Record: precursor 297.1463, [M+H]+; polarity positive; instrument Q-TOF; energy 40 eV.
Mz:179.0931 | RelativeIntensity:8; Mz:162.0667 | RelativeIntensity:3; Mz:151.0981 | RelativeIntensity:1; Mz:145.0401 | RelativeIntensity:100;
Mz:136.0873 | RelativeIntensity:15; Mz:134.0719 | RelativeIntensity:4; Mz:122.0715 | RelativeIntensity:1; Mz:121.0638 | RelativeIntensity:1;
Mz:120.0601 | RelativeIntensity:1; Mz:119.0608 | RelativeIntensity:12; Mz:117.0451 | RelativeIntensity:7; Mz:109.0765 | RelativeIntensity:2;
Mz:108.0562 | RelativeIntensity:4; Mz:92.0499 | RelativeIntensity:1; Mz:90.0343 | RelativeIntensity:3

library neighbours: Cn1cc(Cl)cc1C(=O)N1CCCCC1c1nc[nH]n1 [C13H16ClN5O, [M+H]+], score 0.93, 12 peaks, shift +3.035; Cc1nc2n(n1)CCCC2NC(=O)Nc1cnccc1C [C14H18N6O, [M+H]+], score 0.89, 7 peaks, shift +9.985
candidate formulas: C15H16N6O (+1.6 ppm), C14H21ClN4O (-4.6 ppm), C17H25ClS (+8.4 ppm); 30 CHNOPSFCl formulas within 10 ppm
formula: C15H16N6O
smiles: [nH]1cnc(C2CCCCN2C(=O)c2cnc3ccccn23)n1
